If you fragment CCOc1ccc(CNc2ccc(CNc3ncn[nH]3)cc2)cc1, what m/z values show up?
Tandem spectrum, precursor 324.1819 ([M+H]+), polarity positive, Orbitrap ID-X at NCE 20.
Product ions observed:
abundant [> 30 %]: 135.0801 [C9H11O+]; 240.1381 [C16H18NO+]
less abundant [5–30 %]: 140.1067; 106.0647 [C7H8N+]
